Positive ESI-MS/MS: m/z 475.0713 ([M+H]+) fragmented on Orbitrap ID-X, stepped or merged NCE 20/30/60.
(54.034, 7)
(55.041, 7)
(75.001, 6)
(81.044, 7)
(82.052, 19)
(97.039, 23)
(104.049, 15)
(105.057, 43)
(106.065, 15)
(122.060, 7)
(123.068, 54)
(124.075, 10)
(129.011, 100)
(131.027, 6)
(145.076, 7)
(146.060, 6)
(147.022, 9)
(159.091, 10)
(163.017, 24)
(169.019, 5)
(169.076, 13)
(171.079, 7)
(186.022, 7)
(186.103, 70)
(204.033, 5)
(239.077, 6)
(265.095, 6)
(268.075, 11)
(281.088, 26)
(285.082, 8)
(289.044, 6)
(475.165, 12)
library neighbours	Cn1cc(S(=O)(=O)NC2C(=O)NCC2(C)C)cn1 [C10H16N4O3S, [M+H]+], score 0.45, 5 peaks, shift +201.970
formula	C18H17F3N4O4S2
groups	aniline nitrogen; sulfonamide; benzene ring; pyrazole; trifluoromethyl
smiles	Cc1ccc(NS(=O)(=O)c2ccn(C)n2)cc1S(=O)(=O)Nc1cccc(C(F)(F)F)c1
